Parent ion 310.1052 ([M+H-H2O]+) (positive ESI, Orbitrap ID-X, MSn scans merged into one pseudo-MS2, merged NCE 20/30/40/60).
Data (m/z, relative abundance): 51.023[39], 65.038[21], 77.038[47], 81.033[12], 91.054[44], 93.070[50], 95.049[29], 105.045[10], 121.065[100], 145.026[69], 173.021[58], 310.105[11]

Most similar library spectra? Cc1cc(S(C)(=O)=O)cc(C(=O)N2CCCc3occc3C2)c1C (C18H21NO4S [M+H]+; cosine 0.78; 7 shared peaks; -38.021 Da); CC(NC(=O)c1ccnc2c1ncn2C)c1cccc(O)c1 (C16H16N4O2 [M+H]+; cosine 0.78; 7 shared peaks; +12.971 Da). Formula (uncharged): C16H16F3NO3. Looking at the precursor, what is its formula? C16H15F3NO2+. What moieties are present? amide, alcohol, benzene ring, furan, trifluoromethyl. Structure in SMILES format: CC(O)(CNC(=O)c1ccccc1C(F)(F)F)Cc1ccco1.
